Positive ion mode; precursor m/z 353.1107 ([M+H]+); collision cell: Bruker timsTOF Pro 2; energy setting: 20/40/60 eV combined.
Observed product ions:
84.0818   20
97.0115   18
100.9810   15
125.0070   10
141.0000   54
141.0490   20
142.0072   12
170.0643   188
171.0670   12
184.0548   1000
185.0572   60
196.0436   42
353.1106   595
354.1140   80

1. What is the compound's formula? C15H20N4O2S2
2. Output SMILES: CCCCc1nnc(NC(=O)N2CCOC(c3ccsc3)C2)s1
